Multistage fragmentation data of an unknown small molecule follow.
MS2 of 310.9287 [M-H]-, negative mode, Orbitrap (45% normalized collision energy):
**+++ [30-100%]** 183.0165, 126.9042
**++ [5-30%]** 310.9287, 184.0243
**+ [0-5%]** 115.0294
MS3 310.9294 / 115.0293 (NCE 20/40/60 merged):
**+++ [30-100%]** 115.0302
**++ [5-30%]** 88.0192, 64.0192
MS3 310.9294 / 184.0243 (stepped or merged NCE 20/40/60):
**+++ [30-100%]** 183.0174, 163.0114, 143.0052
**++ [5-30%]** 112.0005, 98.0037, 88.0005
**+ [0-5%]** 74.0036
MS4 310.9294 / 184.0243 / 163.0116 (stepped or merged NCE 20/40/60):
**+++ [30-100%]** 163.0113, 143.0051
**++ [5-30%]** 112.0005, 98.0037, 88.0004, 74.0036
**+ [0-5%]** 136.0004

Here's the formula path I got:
C8H3F3IN2-, minus CF3I gives C7H3N2-
C8H3F3IN2-, minus I gives C8H3F3N2-, minus FH2 gives C8HF2N2-
Candidate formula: C8H4F3IN2. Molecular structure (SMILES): FC(F)(F)c1ccc2c(I)[nH]nc2c1.
